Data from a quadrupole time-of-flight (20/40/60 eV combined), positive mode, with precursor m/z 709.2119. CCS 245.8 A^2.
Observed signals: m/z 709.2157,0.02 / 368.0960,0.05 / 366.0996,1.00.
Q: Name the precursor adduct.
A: [2M+Na]+
Q: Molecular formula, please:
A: C16H17N5O2S
Q: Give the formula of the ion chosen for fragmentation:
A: C32H34N10NaO4S2+
Q: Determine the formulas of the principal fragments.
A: 366.0996 C16H17N5NaO2S+
